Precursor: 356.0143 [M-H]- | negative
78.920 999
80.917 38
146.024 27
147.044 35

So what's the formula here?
C14H16BrNO5
Fragment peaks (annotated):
147.044 C9H7O2-; 78.920 Br-
Precursor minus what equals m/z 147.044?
C5H8BrNO3
Which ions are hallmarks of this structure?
78.920 = bromide
Identify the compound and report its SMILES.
c1(OC)cc(C(=O)N2CCCC2C(=O)O)cc(OC)c1Br
Compound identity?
1-(4-bromo-3,5-dimethoxybenzoyl)pyrrolidine-2-carboxylic acid
Instrument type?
Bruker timsTOF Pro 2
Collision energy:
60 eV
Collision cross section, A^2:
173.5
